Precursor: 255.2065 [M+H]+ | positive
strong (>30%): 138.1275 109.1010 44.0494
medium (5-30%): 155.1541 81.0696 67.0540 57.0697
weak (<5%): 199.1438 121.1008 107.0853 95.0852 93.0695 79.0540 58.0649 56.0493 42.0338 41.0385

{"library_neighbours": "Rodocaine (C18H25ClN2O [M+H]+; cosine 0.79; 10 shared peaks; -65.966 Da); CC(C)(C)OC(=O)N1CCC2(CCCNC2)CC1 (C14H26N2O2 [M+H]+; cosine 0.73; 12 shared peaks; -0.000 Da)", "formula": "C14H26N2O2", "smiles": "CC(C)(C)OC(=O)NC1CCCC12CCNCC2", "instrument": "Orbitrap ID-X", "collision_energy": "60% (normalized)"}
